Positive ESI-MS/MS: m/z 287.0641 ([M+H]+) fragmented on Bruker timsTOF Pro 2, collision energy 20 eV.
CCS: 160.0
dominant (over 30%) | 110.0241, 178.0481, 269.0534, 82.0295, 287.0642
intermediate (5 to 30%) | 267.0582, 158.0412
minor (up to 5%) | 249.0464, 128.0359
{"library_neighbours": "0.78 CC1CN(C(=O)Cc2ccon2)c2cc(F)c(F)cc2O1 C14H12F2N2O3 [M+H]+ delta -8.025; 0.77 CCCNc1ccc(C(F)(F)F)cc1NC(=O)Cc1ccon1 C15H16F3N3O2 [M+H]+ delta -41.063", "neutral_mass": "286.0565", "formula": "C12H9F3N2O3", "precursor_ion": "C12H10F3N2O3+", "smiles": "O=C(Cc1ccon1)Nc1ccc(O)c(C(F)(F)F)c1", "name": "N-[4-hydroxy-3-(trifluoromethyl)phenyl]-2-(1,2-oxazol-3-yl)acetamide"}
